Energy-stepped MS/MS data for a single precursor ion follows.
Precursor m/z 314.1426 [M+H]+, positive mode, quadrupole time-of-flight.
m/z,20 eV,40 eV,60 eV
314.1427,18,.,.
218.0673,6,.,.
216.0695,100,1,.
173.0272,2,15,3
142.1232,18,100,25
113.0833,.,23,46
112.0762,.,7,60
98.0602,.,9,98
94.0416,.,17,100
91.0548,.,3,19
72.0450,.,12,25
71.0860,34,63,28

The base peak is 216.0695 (C9H14NO3S+) when the collision energy is low and 94.0416 (C6H6O+) when it is high.
{"fragments": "216.0695 C9H14NO3S+, 173.0272 C7H9O3S+, 142.1232 C8H16NO+, 113.0833 C6H11NO+, 112.0762 C6H10NO+, 98.0602 C5H8NO+, 94.0416 C6H6O+, 91.0548 C7H7+", "formula": "C15H23NO4S", "smiles": "CCC(C)(C)C(=O)NCCOc1ccc(S(C)(=O)=O)cc1"}
